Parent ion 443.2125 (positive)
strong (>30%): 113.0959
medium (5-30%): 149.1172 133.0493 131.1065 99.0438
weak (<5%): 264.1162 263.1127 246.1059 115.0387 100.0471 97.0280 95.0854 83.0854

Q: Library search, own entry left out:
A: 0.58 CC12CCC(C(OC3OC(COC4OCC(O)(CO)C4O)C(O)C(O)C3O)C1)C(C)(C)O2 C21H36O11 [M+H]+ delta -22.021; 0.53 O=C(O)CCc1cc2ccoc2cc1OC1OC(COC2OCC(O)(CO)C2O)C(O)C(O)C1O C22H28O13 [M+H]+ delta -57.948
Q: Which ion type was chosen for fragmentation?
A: [M+H]+
Q: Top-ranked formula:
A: C18H34O12
Q: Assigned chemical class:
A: Fatty acyl glycosides
Q: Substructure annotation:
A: alcohol, glycoside
Q: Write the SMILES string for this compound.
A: CC(C)C(O)(CO)CCOC1OC(COC2OCC(O)(CO)C2O)C(O)C(O)C1O
Q: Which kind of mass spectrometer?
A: Orbitrap ID-X
Q: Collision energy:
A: NCE 20%
